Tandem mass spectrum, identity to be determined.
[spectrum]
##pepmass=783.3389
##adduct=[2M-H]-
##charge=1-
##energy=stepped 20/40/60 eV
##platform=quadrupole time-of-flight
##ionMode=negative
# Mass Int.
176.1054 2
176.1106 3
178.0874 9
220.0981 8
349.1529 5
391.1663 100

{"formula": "C23H24N2O4", "smiles": "CC(=O)N1C=Cc2ccccc2C1CC(=O)NC(CCC(=O)O)c1ccccc1"}
